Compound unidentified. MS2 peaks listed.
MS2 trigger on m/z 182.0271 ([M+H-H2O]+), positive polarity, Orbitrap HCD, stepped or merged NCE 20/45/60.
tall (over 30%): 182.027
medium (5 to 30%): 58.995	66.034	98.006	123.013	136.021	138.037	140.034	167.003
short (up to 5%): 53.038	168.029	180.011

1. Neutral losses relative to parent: CO2 (carbon dioxide) to 138.037; CH2O2 (formic acid (or H2O + CO)) to 136.021
2. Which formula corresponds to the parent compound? C8H9NO3S
3. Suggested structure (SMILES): O=C(O)c1cnc(C2CCCO2)s1
